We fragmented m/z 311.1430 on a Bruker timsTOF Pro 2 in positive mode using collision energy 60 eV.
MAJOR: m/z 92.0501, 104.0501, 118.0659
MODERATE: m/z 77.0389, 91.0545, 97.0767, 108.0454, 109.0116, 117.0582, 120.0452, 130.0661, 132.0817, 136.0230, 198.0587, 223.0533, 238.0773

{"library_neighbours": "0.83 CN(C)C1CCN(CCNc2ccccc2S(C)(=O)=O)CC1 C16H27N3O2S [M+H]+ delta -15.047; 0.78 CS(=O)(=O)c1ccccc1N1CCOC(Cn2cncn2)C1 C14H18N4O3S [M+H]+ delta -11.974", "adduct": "[M+H]+", "candidate_formulas": "C15H22N2O3S (+2.0 ppm), C10H17F3N6O2 (-2.5 ppm), C14H24ClFO4 (+3.3 ppm), C15H19FN2O4 (+9.2 ppm), C12H24Cl2N4O (+9.7 ppm); 37 CHNOPSFCl formulas within 10 ppm", "formula": "C15H22N2O3S", "fragments": "238.0773 C11H14N2O2S+, 198.0587 C9H12NO2S+, 118.0659 C8H8N+, 109.0116 C6H5S+, 108.0454 C6H6NO+, 104.0501 C7H6N+, 92.0501 C6H6N+, 91.0545 C7H7+", "diagnostic_ions": "77.0389 = phenyl", "groups": "sulfone, tertiary amine, aniline nitrogen, benzene ring, piperazine", "smiles": "CS(=O)(=O)c1ccccc1N1CCN(C2CCOC2)CC1"}
